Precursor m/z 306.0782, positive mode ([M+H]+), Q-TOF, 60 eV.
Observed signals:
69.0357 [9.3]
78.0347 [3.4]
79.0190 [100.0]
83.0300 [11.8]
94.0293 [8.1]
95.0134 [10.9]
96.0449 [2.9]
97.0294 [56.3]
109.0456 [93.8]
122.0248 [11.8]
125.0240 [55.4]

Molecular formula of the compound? C15H12FNO5. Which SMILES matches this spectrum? c1(CNC(=O)C2Cc3cccc(F)c3O2)ccc(C(=O)O)o1.
